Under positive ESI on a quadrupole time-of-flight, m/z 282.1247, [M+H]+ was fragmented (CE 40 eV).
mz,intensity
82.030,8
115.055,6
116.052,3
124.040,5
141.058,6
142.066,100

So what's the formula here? C16H15N3O2
Which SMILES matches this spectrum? c12cccnc1c(CNC(=O)c1c(C)noc1C)ccc2
